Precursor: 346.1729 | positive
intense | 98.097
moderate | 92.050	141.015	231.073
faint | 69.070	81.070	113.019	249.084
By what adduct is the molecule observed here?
[M+H]+
Possible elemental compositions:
C10H24FN5O7 (-1.0 ppm), C19H21F2N3O (+1.0 ppm), C12H24N7O3P (-6.4 ppm), C9H25FN7O4P (-9.7 ppm); 45 CHNOPSFCl formulas within 10 ppm
Write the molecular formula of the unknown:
C19H21F2N3O
Suggested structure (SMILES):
O=C(c1ccc(F)c(F)c1)N(Cc1ccccn1)C1CCCNCC1
MS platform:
Bruker timsTOF Pro 2
Collision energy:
40 eV
Collision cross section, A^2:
179.1
